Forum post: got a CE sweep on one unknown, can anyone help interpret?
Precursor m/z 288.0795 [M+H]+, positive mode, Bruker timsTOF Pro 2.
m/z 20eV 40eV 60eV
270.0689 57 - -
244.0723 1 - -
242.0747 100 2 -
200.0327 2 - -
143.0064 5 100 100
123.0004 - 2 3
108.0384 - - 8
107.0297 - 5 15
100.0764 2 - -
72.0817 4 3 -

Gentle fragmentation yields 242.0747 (C12H14ClFNO+) as the main ion, while stronger fragmentation makes 143.0064 (C7H5ClF+) the main ion.
Question: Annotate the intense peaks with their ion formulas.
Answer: 270.0689 C13H14ClFNO2+, 242.0747 C12H14ClFNO+, 143.0064 C7H5ClF+, 107.0297 C7H4F+
Question: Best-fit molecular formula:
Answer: C13H15ClFNO3
Question: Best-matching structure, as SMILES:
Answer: CC(C)(CNC(=O)Cc1c(F)cccc1Cl)C(=O)O
